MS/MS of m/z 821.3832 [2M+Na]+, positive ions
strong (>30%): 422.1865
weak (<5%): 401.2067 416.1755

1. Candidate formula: C22H26FN3O3
2. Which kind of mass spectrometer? Bruker timsTOF Pro 2
3. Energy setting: 20 eV
4. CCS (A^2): 277.2
